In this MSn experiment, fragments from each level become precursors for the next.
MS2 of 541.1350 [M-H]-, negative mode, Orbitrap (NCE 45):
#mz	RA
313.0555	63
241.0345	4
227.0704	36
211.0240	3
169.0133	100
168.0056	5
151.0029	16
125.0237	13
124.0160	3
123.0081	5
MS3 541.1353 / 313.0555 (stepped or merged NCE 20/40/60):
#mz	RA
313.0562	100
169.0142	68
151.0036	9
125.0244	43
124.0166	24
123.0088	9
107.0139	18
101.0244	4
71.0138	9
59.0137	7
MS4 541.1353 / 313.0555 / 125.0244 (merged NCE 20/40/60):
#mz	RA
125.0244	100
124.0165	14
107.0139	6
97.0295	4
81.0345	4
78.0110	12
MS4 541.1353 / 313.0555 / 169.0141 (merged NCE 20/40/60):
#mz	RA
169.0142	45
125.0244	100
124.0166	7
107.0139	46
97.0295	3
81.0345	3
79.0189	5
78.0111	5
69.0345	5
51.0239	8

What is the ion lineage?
C27H25O12-, minus C14H12O3 gives C13H13O9-, minus C7H8O6 gives C6H5O3-
C27H25O12-, minus C14H12O3 gives C13H13O9-, minus C6H8O4 gives C7H5O5-
Formula: C27H26O12
Np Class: Shikimates and Phenylpropanoids; Stilbenoids; Monomeric stilbenes
Smiles: Oc1c(O)cc(C(=O)OCC2OC(Oc3ccc(C=Cc4cc(O)cc(O)c4)cc3)C(O)C(O)C2O)cc1O
Name: Resveratrol 4'-(6-galloylglucoside)
Main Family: Polygonaceae
